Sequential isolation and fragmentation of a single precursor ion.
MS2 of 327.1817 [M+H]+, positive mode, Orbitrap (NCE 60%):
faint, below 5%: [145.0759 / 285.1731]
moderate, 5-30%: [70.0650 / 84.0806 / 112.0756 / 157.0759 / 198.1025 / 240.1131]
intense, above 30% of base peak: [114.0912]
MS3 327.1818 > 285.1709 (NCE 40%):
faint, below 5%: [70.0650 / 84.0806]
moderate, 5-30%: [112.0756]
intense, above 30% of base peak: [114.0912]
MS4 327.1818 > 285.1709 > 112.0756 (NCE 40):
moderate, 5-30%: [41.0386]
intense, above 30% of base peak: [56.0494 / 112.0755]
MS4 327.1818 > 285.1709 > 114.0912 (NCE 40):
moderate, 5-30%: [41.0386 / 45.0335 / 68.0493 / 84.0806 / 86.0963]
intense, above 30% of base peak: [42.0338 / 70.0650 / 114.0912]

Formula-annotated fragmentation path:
C18H23N4O2+ -(C2H2O)-> C16H21N4O+ -(C10H11N3)-> C6H10NO+
C18H23N4O2+ -(C2H2O)-> C16H21N4O+ -(C10H9N3)-> C6H12NO+
Q: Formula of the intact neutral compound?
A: C18H22N4O2
Q: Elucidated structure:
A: CC(=O)c1c(C)nn2c3ccccc3n(CCN3CCOCC3)c12
